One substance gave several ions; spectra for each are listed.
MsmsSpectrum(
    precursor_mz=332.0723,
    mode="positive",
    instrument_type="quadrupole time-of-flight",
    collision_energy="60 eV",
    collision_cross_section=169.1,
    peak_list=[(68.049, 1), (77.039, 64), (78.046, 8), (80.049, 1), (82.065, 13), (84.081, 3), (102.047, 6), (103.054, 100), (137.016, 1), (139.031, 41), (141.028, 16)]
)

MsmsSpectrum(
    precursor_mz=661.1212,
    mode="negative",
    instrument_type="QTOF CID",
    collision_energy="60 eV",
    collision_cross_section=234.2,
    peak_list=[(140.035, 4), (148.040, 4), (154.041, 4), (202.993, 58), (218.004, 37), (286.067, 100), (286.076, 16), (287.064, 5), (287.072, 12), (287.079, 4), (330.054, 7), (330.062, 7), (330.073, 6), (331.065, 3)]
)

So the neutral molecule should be 331.0650 from 332.0723 as [M+H]+; 331.0642 from 661.1212 as [2M-H]-.
FORMULA: C14H18ClNO4S
FRAGMENTS: from the [2M-H]- precursor, 286.067 C13H17ClNO2S-; 218.004 C8H9ClNO2S-; 202.993 C8H8ClO2S-
SMILES: Cc1cc(S(=O)(=O)N2CCC(C(=O)O)CC2)c(C)cc1Cl
